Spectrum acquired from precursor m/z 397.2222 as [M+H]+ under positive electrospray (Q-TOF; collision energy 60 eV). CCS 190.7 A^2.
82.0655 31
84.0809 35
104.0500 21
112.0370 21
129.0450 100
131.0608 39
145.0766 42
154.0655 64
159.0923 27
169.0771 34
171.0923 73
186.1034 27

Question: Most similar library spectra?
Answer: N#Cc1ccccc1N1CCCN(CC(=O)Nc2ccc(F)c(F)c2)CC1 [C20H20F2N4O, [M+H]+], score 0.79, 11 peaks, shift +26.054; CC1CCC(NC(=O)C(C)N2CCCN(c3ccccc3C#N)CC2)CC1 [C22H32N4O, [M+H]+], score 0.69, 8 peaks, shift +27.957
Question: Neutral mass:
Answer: 396.2137
Question: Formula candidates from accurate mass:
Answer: C17H28F4N4O2 (+0.2 ppm), C20H27F3N4O (+3.1 ppm), C19H35ClF2N2S (-7.1 ppm), C13H33N8O2PS (-9.0 ppm), C20H32F4OS (+9.9 ppm); 65 CHNOPSFCl formulas within 10 ppm
Question: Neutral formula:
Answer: C20H27F3N4O
Question: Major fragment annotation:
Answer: 171.0923 C8H12FN2O+, 169.0771 C8H10FN2O+, 154.0655 C11H8N+, 145.0766 C9H9N2+, 131.0608 C8H7N2+, 129.0450 C8H5N2+, 84.0809 C5H10N+, 82.0655 C5H8N+
Question: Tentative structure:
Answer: CC(C)CN(CC(F)(F)F)C(=O)CN1CCCN(c2ccccc2C#N)CC1
